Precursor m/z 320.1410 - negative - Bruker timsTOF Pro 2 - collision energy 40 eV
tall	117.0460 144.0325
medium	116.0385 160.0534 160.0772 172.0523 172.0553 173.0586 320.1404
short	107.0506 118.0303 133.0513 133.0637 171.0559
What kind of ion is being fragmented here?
[M-H]-
Candidate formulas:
C14H22F3N3S (-1.2 ppm), C19H19N3O2 (+1.7 ppm), C18H24ClNO2 (-4.0 ppm), C15H25ClFNO3 (-7.5 ppm); 33 CHNOPSFCl formulas within 10 ppm
Predicted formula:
C19H19N3O2
Neutral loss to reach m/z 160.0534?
C11H12O
SMILES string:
c1cc(C2CCCN2C(=O)c2c[nH]c3ncccc23)ccc1OC
